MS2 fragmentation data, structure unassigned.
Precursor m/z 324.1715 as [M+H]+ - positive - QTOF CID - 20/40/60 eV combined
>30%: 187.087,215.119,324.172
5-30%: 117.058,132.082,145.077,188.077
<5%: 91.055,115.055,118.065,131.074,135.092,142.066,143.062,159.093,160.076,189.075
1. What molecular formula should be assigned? C19H21N3O2
2. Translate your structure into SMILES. CCN(C(=O)c1ccc2c(c1)CCC(=O)N2C)c1cccnc1C
